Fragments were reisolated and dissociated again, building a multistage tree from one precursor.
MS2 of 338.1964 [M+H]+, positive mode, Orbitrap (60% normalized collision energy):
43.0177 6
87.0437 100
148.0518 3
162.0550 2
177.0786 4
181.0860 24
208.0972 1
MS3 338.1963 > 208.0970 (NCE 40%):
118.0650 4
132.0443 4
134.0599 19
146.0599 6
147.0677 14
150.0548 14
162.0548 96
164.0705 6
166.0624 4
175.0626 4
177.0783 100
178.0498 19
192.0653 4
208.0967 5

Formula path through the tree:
C18H28NO5+ -(C7H14O2)-> C11H14NO3+
1. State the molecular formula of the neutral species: C18H27NO5
2. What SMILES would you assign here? COc1cc(C2NCCC3(OCCO3)C2(C)C)cc(OC)c1OC
3. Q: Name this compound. 6,6-dimethyl-7-(3,4,5-trimethoxyphenyl)-1,4-dioxa-8-azaspiro[4.5]decane
